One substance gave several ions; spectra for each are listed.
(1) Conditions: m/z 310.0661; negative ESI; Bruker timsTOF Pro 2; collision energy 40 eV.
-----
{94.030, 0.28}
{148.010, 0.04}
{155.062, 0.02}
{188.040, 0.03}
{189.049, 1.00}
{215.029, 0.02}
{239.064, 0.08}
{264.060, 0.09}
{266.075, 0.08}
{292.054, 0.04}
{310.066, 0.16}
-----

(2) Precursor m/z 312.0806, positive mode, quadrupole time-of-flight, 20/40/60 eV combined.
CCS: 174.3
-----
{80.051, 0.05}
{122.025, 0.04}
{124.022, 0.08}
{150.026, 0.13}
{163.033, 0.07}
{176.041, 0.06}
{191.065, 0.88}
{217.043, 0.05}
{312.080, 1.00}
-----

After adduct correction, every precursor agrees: 311.0734 from 310.0661 as [M-H]-; 311.0733 from 312.0806 as [M+H]+.
Question: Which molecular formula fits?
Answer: C16H13N3O2S
Question: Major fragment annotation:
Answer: from the [M+H]+ precursor, 217.043 C11H9N2OS+, 191.065 C10H11N2S+, 176.041 C9H8N2S+, 163.033 C8H7N2S+, 150.026 C7H6N2S+
Question: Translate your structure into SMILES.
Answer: O=C(Nc1ccc2nc(C3CC3)sc2c1)c1cccnc1O
